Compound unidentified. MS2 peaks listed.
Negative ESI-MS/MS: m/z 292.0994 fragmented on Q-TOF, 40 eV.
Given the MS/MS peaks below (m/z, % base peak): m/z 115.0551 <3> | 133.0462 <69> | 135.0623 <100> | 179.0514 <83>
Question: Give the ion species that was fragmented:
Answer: [M-H]-
Question: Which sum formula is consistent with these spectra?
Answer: C15H16FNO4
Question: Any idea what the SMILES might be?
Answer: C1OCCN(C(=O)C2CC2c2ccc(F)cc2)C1C(=O)O
